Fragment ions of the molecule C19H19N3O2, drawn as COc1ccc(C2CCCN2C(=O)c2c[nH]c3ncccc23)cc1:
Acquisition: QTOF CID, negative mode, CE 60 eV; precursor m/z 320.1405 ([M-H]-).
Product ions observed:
m=116.0382 h=100.0 <C7H4N2->; m=117.0461 h=91.1 <C7H5N2->; m=118.0304 h=12.6; m=133.0637 h=2.9; m=144.0325 h=33.3 <C8H4N2O->; m=160.0490 h=7.6; m=160.0762 h=7.7 <C10H10NO->; m=172.0497 h=2.1
